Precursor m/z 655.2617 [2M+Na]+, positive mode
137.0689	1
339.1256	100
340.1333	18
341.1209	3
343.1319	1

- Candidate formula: C16H20N4OS
- For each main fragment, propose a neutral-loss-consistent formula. 339.1256 C16H20N4NaOS+
- Proposed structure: Cc1ccsc1C(=O)N1CCC(c2nnc3n2CCC3)CC1
- Instrument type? Bruker timsTOF Pro 2
- Which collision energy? 60 eV
- Collision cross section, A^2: 247.3
